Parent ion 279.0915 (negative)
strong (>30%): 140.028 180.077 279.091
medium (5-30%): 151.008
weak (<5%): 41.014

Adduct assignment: [M-H]-. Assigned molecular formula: C12H16N4O2S. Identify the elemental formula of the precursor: C12H15N4O2S-. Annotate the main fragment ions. 151.008 C5H3N4S-; 140.028 C5H6N3S-; 41.014 CHN2-. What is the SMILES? O=C(Nc1nc(C2CC2)ns1)N1CCC2(O)CC2C1. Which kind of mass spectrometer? Orbitrap ID-X. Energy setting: 30% (normalized).
